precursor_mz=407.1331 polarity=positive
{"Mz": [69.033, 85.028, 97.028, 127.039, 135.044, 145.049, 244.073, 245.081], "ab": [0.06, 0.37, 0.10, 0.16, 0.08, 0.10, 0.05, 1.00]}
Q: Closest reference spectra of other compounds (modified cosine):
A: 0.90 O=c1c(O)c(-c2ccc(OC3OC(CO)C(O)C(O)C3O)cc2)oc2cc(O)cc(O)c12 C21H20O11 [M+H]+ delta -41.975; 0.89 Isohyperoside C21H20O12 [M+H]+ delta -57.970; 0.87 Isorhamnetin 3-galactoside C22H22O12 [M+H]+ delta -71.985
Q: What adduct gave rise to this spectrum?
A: [M+H]+
Q: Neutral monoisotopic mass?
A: 406.1264
Q: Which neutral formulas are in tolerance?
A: C14H29ClFN2O4PS (0.0 ppm), C20H22O9 (-1.4 ppm), C18H22ClF3N2O3 (-3.2 ppm), C18H21F3O7 (+4.6 ppm); 91 CHNOPSFCl formulas within 5 ppm
Q: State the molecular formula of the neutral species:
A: C20H22O9
Q: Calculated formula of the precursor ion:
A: C20H23O9+
Q: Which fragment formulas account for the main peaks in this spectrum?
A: 245.081 C14H13O4+; 127.039 C6H7O3+; 85.028 C4H5O2+
Q: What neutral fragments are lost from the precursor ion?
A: C6H10O5 (an anhydrohexose) to 245.081
Q: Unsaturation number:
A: 10
Q: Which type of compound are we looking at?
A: Phenylpropanoids and polyketides > Stilbenes > Stilbene glycosides
Q: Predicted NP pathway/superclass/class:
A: Shikimates and Phenylpropanoids / Stilbenoids
Q: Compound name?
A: Astringin
Q: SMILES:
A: OCC1OC(Oc2cc(O)cc(C=Cc3ccc(O)c(O)c3)c2)C(O)C(O)C1O
Q: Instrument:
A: Orbitrap ID-X
Q: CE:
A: NCE 20
